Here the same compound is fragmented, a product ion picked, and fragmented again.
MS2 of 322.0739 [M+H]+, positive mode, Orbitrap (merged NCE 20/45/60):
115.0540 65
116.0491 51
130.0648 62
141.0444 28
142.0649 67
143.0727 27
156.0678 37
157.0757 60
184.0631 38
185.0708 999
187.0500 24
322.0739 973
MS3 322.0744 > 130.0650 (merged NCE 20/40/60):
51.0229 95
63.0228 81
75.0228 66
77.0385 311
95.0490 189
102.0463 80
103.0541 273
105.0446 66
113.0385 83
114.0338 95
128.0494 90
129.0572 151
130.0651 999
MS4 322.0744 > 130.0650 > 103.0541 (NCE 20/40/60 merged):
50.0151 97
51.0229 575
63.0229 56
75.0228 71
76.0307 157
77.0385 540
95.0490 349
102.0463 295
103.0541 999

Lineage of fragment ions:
C18H13ClN3O+ -(C9H5ClN2O)-> C9H8N+ -(CHN)-> C8H7+
What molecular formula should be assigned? C18H12ClN3O
Structural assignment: Cc1cc(-c2nnc(-c3cccc(Cl)c3)o2)c2ccccc2n1
Identity: 4-[5-(3-chlorophenyl)-1,3,4-oxadiazol-2-yl]-2-methylquinoline
